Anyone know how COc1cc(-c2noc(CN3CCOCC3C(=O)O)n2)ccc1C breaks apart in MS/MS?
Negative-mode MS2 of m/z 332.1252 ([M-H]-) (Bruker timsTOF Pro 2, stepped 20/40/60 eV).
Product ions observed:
111.057/0.313  129.067/0.151  131.038/0.076  132.046/0.718  141.067/0.299  142.051/0.148[C6H8NO3-]  157.062/0.159  187.051/0.349[C10H7N2O2-]  202.075/0.495[C11H10N2O2-]  258.123/0.110[C14H16N3O2-]  288.136/0.459[C15H18N3O3-]  332.127/1.000[C16H18N3O5-]
CCS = 190.2
